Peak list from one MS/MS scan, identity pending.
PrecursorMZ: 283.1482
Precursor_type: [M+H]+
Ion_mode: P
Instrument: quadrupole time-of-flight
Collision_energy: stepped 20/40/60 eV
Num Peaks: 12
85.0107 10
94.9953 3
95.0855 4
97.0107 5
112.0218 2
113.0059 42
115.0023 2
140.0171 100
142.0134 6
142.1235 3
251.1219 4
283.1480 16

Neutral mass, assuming [M+H]+: 283.1482 - 1.0073 = 282.1409 Da.
21 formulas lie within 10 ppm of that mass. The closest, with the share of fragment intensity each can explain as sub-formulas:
C11H23FN2O3S -1.5 ppm, 9%
C14H22N2O2S +2.6 ppm, 96%
C9H23ClN6S +5.6 ppm, 86%
C7H19FN8OS +8.0 ppm, 35%
C9H23ClN6S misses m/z 251.1219; C14H22N2O2S gets it as C13H19N2OS+.
Best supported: C14H22N2O2S, mass error +2.6 ppm, RDBE 5.
With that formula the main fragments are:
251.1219 C13H19N2OS+, loss of methanol (CH4O)
140.0171 C6H6NOS+, loss of C8H17NO
113.0059 C5H5OS+, loss of C9H18N2O
97.0107 C5H5S+, loss of C9H18N2O2
95.0855 C7H11+, loss of C7H12N2O2S
94.9953 C5H3S+, loss of C9H20N2O2
85.0107 C4H5S+, loss of C10H18N2O2
These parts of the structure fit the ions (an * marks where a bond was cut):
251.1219 *C1CCCCCC1NCc1cc(C(N)=O)cs1
140.0171 *Cc1cc(C(N)=O)cs1
113.0059 *C(=O)c1csc(*)c1
97.0107 *Cc1cc(*)cs1
We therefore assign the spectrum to COC1CCCCCC1NCc1cc(C(N)=O)cs1, a compound of formula C14H22N2O2S.
